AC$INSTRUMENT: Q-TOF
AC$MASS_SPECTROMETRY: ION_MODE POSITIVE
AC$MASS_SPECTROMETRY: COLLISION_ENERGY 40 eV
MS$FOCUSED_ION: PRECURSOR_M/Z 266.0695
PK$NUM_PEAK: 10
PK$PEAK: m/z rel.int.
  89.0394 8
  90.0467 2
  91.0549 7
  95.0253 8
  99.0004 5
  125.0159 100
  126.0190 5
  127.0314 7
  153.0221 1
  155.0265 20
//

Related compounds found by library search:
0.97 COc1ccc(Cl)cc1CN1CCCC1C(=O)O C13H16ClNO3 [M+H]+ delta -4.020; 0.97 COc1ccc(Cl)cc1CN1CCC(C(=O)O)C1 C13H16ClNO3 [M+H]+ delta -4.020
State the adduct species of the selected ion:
[M+H]+
Molecular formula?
C12H12ClN3O2
How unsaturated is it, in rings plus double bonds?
8
Annotated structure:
COc1cccc(Cl)c1CNC(=O)c1cc[nH]n1
